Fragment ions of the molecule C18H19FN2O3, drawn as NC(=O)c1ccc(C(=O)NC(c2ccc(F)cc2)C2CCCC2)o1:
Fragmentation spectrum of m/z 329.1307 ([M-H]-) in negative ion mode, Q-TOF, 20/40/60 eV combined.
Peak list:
329.131 -> 64 = C18H18FN2O3-; 218.099 -> 9 = C13H13FNO-; 110.025 -> 100 = C5H4NO2-; 94.067 -> 8; 66.035 -> 10 = C4H4N-
